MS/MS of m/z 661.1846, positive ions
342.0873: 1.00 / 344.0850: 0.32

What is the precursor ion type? [2M+Na]+. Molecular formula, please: C17H18ClNO3. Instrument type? Bruker timsTOF Pro 2. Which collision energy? 20 eV. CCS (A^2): 240.9.
